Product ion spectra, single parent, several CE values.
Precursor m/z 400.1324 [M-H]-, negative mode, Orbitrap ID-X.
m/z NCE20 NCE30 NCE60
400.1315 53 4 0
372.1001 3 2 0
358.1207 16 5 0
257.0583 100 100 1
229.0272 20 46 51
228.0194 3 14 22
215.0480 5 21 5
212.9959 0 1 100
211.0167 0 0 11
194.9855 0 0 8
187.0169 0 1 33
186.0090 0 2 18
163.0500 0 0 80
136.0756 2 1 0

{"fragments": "358.1207 C18H20N3O3S-; 215.0480 C8H11N2O3S-; 211.0167 C8H7N2O3S-", "formula": "C20H23N3O4S", "smiles": "CCOc1ccc(NC(C)=O)cc1S(=O)(=O)NCCc1c[nH]c2ccccc12"}
